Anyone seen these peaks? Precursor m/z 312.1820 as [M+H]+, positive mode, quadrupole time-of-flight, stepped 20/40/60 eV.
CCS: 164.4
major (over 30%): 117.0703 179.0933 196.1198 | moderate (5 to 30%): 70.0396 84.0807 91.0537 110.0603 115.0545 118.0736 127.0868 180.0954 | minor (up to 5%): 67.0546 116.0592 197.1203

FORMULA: C17H21N5O
SMILES: O=C(NC1CCc2ccccc21)N1CCC(n2cncn2)CC1
